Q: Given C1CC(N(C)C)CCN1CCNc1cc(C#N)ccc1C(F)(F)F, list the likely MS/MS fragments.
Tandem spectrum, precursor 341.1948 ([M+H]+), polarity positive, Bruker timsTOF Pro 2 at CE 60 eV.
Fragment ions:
add_peak(193.058, 100) [C10H7F2N2+] add_peak(152.031, 95) [C8H4F2N+] add_peak(153.043, 38) [C10H5N2+] add_peak(173.052, 23) [C10H6FN2+] add_peak(125.020, 17) [C7H3F2+] add_peak(143.061, 10) [C9H7N2+] add_peak(144.068, 10) [C9H8N2+] add_peak(179.042, 6) [C9H5F2N2+] add_peak(126.034, 4) [C9H4N+] add_peak(98.097, 4) [C6H12N+] add_peak(146.041, 4) add_peak(84.081, 3) [C5H10N+]
